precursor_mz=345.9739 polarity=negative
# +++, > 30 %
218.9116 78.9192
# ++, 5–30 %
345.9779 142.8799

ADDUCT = [M-H]-
NEUTRAL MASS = 346.9827
FORMULA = C12H14BrNO4S
RDBE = 6
SMILES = CC1CCN(S(=O)(=O)c2ccccc2Br)C1C(=O)O
INSTRUMENT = Bruker timsTOF Pro 2
COLLISION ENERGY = 20 eV
CCS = 165.0
